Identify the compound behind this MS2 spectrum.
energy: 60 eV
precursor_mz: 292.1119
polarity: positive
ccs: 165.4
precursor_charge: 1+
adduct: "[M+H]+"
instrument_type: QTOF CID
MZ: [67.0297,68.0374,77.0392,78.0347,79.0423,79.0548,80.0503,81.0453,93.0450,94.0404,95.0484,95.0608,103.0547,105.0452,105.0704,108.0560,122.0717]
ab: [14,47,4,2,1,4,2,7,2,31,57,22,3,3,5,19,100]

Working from [M+H]+: M = 292.1119 - 1.0073 = 291.1046 Da.
36 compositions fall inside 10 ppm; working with C14H17N3O2S (+1.6 ppm; RDBE 8).
Fragment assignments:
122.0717 C6H8N3+, loss of C8H10O2S
108.0560 C5H6N3+, loss of C9H12O2S
95.0608 C5H7N2+, loss of C9H11NO2S
94.0404 C4H4N3+, loss of C10H14O2S
81.0453 C4H5N2+, loss of C10H13NO2S
68.0374 C3H4N2+, loss of C11H14NO2S
67.0297 C3H3N2+, loss of C11H15NO2S
Substructure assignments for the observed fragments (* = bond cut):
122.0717 *N1CCCn2nccc21
95.0608 *CCn1nccc1*
81.0453 *Cn1nccc1*
68.0374 *c1ccnn1*
The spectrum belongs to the C14H17N3O2S compound Cc1ccc(S(=O)(=O)N2CCCn3nccc32)c(C)c1.
